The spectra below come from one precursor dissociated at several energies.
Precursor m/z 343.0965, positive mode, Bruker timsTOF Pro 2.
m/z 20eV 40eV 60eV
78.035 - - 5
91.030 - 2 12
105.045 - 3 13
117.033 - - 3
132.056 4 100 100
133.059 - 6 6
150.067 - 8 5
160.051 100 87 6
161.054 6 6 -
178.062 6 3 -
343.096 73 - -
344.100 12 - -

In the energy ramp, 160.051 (C8H6N3O+) starts as the base peak and 132.056 (C7H6N3+) ends as it.
Precursor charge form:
[M+H]+
List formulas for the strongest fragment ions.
160.051 C8H6N3O+, 132.056 C7H6N3+
Give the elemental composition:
C17H15ClN4O2
Structure, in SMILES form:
CC1CN(C(=O)c2ccnc3c2ncn3C)c2cccc(Cl)c2O1
